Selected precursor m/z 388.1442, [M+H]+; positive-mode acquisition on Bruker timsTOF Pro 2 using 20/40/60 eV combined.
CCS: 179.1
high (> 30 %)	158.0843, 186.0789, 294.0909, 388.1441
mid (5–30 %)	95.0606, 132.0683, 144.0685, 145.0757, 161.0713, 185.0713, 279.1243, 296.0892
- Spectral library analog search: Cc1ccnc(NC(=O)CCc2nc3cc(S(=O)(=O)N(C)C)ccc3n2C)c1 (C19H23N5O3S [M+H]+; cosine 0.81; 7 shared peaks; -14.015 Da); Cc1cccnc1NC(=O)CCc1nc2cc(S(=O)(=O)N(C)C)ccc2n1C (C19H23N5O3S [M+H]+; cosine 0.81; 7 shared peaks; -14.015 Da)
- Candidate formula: C18H21N5O3S
- Exercise: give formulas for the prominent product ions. 294.0909 C13H16N3O3S+, 279.1243 C16H15N4O+, 185.0713 C11H9N2O+, 158.0843 C10H10N2+, 145.0757 C9H9N2+, 144.0685 C9H8N2+, 132.0683 C8H8N2+, 95.0606 C5H7N2+
- Deduced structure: CN(C)S(=O)(=O)c1ccc2c(c1)nc(CCC(=O)Nc1cccnc1)n2C
- Molecule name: 3-[5-(dimethylsulfamoyl)-1-methyl-1H-1,3-benzodiazol-2-yl]-N-(pyridin-3-yl)propanamide
